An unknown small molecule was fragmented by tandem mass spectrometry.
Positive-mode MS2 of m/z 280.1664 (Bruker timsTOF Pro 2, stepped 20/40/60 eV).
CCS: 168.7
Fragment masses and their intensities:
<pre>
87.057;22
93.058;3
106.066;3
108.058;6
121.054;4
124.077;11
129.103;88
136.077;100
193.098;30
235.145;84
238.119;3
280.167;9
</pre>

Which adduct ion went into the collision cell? [M+H]+. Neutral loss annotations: CH3NO (formamide (or NH3 + CO)) to 235.145. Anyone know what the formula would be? C14H21N3O3. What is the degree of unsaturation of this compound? 6. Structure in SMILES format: COc1cccc(NC(=O)CN(CC(N)=O)C(C)C)c1.
